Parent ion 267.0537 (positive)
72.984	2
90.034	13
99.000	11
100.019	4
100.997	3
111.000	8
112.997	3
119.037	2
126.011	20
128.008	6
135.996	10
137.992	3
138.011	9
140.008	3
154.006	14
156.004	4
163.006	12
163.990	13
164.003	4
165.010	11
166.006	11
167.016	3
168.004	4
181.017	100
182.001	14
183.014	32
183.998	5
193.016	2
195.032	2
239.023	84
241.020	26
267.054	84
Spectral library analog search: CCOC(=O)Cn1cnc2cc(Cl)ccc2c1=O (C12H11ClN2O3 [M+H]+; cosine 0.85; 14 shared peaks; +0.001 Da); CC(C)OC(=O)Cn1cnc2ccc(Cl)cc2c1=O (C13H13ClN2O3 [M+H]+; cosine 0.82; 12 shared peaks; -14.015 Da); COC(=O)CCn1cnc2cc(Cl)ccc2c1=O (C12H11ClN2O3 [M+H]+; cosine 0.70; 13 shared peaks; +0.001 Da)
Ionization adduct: [M+H]+
Molecule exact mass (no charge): 266.0458
Suggest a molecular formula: C12H11ClN2O3
Top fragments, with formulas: 239.023 C10H8ClN2O3+; 181.017 C8H6ClN2O+; 163.990 C8H3ClNO+; 163.006 C8H4ClN2+
Connectivity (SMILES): CCOC(=O)Cn1cnc2ccc(Cl)cc2c1=O
MS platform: Bruker timsTOF Pro 2
Collision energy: 20/40/60 eV combined
CCS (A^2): 158.4
